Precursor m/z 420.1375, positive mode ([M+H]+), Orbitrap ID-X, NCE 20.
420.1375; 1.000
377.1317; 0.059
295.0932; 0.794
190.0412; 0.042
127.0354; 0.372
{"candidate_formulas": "C21H15F2N7O (-0.9 ppm), C20H19F2N3O5 (+2.3 ppm), C13H22FN9O2S2 (-4.7 ppm); 94 CHNOPSFCl formulas within 5 ppm", "formula": "C20H19F2N3O5", "fragments": "377.1317 C19H19F2N2O4+; 127.0354 C7H5F2+", "rdbe": "12", "class": "Organoheterocyclic compounds > Pyridines and derivatives > Pyridinecarboxylic acids and derivatives", "groups": "amide, lactam, benzene ring, pyridine, aryl fluoride", "smiles": "CC1CCOC2Cn3cc(C(=O)NCc4ccc(F)cc4F)c(=O)c(O)c3C(=O)N12", "name": "Dolutegravir"}
